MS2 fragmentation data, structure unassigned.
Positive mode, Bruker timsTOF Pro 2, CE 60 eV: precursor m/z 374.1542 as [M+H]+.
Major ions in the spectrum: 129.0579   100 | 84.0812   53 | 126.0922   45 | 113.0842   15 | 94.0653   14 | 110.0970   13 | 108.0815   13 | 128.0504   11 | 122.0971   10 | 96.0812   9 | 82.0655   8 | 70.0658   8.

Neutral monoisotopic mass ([M+H]+): 374.1542 - 1.0073 = 373.1469 Da
Elemental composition C19H23N3O3S (+2.4 ppm, RDBE 10), picked from 84 formulas within 10 ppm.
Observed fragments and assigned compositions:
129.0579 C9H7N+, loss of C10H17N2O3S
126.0922 C7H12NO+, loss of C12H12N2O2S
113.0842 C6H11NO+, loss of C13H13N2O2S
110.0970 C7H12N+, loss of C12H12N2O3S
108.0815 C7H10N+, loss of C12H14N2O3S
94.0653 C6H8N+, loss of C13H16N2O3S
84.0812 C5H10N+, loss of C14H14N2O3S
Fragment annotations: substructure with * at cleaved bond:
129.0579 *c1cccc2cnccc12
126.0922 *C(*)CN(C(C)=O)C1CC1
113.0842 *CN(C(C)=O)C1CC1
84.0812 *CC1CCCN1*
The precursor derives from N-cyclopropyl-N-{[1-(isoquinoline-5-sulfonyl)pyrrolidin-2-yl]methyl}acetamide (C19H23N3O3S), SMILES n1ccc2c(S(=O)(=O)N3CCCC3CN(C(C)=O)C3CC3)cccc2c1.
